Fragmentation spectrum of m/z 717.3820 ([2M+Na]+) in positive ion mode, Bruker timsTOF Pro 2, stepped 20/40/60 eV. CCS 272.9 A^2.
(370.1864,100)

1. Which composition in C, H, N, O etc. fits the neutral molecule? C17H25N5O3
